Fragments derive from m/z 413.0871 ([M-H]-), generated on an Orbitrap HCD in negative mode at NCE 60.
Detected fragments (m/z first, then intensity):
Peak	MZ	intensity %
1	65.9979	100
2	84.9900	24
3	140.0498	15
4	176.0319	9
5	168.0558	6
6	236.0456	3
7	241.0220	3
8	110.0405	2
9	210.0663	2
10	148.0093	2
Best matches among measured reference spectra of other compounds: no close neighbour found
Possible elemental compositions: C20H13F3N4O3 (+1.0 ppm), C16H23N4O3PS2 (-1.3 ppm), C12H20FN4O9P (-2.0 ppm), C22H14N4O5 (-4.9 ppm); 128 CHNOPSFCl formulas within 5 ppm
Anyone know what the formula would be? C20H13F3N4O3
Single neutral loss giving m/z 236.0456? C7H6F3NO
Structure, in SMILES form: c1(CC(=O)Nc2ccc(OC(F)(F)F)cc2)nnc(-c2ccc3ncccc3c2)o1
